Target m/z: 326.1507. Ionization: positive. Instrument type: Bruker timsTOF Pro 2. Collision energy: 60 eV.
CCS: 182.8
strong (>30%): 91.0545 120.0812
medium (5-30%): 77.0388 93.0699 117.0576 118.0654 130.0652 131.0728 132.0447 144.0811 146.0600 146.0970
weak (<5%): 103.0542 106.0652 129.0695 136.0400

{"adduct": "[M+H]+", "formula": "C18H19N3O3", "smiles": "Cc1ccc(N2CCC(NC(=O)c3cc(C4CC4)on3)C2=O)cc1"}
